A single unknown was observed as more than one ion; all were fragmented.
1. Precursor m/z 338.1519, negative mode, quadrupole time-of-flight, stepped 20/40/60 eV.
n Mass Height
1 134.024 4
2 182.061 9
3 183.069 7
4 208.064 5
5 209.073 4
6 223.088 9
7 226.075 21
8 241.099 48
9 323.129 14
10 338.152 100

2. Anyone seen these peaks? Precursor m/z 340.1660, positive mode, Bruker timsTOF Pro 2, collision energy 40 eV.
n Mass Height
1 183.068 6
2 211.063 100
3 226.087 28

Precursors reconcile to 339.1592 from 338.1519 as [M-H]-; 339.1587 from 340.1660 as [M+H]+.
- Chemical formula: C19H21N3O3
- Major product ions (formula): from the [M-H]- precursor, 323.129 C18H17N3O3-, 241.099 C14H13N2O2-, 226.075 C13H10N2O2-, 223.088 C14H11N2O-, 182.061 C12H8NO-
- State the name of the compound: 1-{2-[(2-methoxyphenyl)amino]benzoyl}pyrrolidine-3-carboxamide
- Structure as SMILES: COc1ccccc1Nc1ccccc1C(=O)N1CCC(C(N)=O)C1
